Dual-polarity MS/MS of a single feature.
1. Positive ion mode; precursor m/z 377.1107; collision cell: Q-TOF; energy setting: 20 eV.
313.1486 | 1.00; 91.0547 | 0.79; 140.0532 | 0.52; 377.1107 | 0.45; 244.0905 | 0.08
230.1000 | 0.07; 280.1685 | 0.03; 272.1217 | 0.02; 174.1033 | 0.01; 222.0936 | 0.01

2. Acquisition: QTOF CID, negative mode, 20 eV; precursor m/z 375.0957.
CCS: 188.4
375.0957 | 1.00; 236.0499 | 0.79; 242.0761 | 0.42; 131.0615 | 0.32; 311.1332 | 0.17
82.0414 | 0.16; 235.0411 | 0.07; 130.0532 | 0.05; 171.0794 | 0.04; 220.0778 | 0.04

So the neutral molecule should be 376.1034 from 377.1107 as [M+H]+; 376.1030 from 375.0957 as [M-H]-.
Q: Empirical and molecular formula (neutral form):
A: C17H20N4O2S2
Q: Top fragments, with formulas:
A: from the [M-H]- precursor, 236.0499 C10H10N3O2S-, 235.0411 C10H9N3O2S-, 82.0414 C3H4N3-
Q: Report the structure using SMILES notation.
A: c1(CS(=O)(=O)c2nnc(C)n2Cc2ccccc2)csc(CCC)n1
